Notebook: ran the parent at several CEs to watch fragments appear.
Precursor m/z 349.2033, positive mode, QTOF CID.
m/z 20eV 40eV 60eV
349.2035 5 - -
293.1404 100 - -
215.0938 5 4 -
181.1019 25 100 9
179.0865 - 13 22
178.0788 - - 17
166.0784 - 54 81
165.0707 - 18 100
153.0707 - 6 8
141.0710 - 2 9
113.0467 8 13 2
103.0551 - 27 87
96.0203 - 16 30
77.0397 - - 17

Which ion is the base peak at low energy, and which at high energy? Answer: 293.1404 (C17H17N4O+) and 165.0707 (C13H9+), respectively.
Adduct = [M+H]+
Fragments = 293.1404 C17H17N4O+, 181.1019 C14H13+, 179.0865 C14H11+, 178.0788 C14H10+, 166.0784 C13H10+, 165.0707 C13H9+, 113.0467 C3H5N4O+, 103.0551 C8H7+
Formula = C21H24N4O
Smiles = CC(C)(C)n1cnc(C(=O)NCC(c2ccccc2)c2ccccc2)n1
